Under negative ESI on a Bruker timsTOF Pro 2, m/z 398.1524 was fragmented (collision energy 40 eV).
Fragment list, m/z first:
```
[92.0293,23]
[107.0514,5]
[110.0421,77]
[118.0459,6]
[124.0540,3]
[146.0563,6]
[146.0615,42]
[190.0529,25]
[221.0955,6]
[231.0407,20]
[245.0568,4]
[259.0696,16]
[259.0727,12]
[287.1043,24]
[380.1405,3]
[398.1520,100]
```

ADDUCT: [M-H]-
NEUTRAL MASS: 399.1594
FRAGMENTS: 287.1043 C15H15N2O4-, 259.0727 C13H11N2O4-, 245.0568 C12H9N2O4-, 146.0615 C9H8NO-, 110.0421 C6H5FN-
FORMULA: C21H22FN3O4
SMILES: COc1cccc(C(=O)NCC(=O)N(C)C2CCN(c3ccccc3F)C2=O)c1
